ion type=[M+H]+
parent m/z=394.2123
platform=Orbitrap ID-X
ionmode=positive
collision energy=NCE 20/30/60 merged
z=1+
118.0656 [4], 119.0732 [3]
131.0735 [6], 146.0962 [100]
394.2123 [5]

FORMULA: C23H27N3O3
SMILES: CC(C(=O)NCc1ccc(C(=O)N2CCOCC2)cc1)N1CCc2ccccc21
